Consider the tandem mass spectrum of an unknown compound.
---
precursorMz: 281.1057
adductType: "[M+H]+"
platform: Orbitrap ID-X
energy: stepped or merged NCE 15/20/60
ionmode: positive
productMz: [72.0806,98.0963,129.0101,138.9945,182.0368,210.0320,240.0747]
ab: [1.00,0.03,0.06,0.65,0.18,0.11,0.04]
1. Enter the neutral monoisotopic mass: 280.0979
2. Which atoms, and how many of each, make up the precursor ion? C14H18ClN2O2+
3. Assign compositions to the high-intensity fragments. 210.0320 C10H9ClNO2+, 182.0368 C9H9ClNO+, 138.9945 C7H4ClO+, 72.0806 C4H10N+
4. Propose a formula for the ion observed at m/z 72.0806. C4H10N+
5. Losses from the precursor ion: C4H9N (pyrrolidine) to 210.0320
6. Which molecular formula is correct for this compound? C14H17ClN2O2
7. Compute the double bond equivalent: 7
8. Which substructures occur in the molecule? amide, benzene ring, pyrrolidine, aryl chloride
9. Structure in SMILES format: CC(NC(=O)c1ccc(Cl)cc1)C(=O)N1CCCC1
